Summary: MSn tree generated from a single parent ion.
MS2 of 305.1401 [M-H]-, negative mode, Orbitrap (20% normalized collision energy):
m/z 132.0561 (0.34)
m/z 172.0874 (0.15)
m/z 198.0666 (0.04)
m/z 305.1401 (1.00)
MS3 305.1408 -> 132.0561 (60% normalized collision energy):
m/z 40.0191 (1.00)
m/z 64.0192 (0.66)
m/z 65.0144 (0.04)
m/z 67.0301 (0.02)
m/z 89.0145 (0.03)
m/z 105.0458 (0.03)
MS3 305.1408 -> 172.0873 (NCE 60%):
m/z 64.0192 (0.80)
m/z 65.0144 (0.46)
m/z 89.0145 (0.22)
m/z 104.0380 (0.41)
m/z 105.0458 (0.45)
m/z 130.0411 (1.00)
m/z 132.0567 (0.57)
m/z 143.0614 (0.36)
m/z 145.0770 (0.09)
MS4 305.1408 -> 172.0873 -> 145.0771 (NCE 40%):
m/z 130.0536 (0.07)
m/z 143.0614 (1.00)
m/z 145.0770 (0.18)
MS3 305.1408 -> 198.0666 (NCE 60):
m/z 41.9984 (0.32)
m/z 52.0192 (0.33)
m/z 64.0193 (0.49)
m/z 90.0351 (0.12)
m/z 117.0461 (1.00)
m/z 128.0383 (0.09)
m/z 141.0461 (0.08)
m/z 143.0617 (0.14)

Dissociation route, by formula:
C18H17N4O- -(C11H11NO)-> C7H6N3-
C18H17N4O- -(C8H7NO)-> C10H10N3- -(CHN)-> C9H9N2-
C18H17N4O- -(C7H9N)-> C11H8N3O-
Question: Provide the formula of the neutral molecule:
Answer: C18H18N4O
Question: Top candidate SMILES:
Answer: Cc1cc(NC2CCC(=O)NC2c2ccccc2)ncc1C#N
Question: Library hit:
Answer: rac-4-methyl-6-{[(2R,3S)-6-oxo-2-phenylpiperidin-3-yl]amino}pyridine-3-carbonitrile
